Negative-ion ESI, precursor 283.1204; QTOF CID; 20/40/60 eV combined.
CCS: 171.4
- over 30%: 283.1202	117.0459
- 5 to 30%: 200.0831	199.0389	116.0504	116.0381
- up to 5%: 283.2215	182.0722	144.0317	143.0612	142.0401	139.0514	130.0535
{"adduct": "[M-H]-", "neutral_mass": "284.1273", "formula": "C15H16N4O2", "groups": "amide, lactam, benzene ring, piperazine, imidazole", "smiles": "[nH]1c(C(=O)N2CCN(C3CC3)C(=O)C2)nc2ccccc12"}
